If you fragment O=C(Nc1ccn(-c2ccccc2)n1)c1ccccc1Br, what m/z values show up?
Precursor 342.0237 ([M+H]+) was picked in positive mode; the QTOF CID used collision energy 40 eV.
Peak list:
116.0502, 28; 142.0530, 11; 143.0606, 10; 154.9496, 19; 182.9448, 72; 324.0131, 100
